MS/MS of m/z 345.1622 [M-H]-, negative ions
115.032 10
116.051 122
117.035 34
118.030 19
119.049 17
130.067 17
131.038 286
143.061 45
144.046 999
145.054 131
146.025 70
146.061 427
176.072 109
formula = C19H23FN2O3
fragments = 146.061 C9H8NO-, 145.054 C9H7NO-, 144.046 C9H6NO-
rdbe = 9
groups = amide, alcohol, methoxy, benzene ring, pyridine, aryl fluoride
smiles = N(CC(CO)Cc1cccnc1)C(=O)C(C)(OC)c1ccccc1F
name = 2-(2-fluorophenyl)-N-{3-hydroxy-2-[(pyridin-3-yl)methyl]propyl}-2-methoxypropanamide
instrument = Bruker timsTOF Pro 2
collision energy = 60 eV
ccs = 192.9
